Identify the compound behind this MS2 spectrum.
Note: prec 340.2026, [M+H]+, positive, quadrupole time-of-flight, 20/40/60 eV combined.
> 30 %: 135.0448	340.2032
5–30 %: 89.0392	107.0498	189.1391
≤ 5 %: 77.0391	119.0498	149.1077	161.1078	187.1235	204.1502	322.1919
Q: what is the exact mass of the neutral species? 339.1947. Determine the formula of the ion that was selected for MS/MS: C20H26N3O2+. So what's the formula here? C20H25N3O2. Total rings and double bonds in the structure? 10. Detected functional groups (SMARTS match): amide, alcohol, benzene ring, piperidine, imidazole. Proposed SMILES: O=C(c1cccc(CO)c1)N1CCCC(c2ncc3n2CCCC3)C1.
